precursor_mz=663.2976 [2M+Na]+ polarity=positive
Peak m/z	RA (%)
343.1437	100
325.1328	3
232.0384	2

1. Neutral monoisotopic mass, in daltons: 320.1536
2. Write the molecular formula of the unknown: C17H21FN2O3
3. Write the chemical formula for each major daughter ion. 325.1328 C17H19FN2NaO2+
4. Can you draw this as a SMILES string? CC(C)(O)CN(C(=O)CC1C(=O)Nc2c(F)cccc21)C1CC1
5. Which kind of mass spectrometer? Bruker timsTOF Pro 2
6. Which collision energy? 60 eV
7. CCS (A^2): 247.2
